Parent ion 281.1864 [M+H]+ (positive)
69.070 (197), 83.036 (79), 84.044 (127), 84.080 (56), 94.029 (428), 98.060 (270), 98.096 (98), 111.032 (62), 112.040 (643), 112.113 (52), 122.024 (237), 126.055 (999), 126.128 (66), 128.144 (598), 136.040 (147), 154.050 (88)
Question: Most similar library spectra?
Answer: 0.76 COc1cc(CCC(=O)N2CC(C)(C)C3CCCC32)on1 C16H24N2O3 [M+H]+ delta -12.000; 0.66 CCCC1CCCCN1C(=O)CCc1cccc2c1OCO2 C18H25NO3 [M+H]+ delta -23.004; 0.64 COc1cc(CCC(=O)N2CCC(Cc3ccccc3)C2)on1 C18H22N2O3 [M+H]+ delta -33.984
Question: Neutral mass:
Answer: 280.1787
Question: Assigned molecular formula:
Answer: C15H24N2O3
Question: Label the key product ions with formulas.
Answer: 128.144 C8H18N+, 126.055 C6H8NO2+, 112.040 C5H6NO2+
Question: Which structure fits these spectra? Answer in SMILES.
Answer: CCC1CCCN(C(=O)CCc2cc(OC)no2)CC1
Question: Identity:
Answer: 1-(4-ethylazepan-1-yl)-3-(3-methoxy-1,2-oxazol-5-yl)propan-1-one
Question: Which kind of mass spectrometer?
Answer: Bruker timsTOF Pro 2
Question: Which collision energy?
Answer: 40 eV
Question: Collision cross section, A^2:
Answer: 168.1
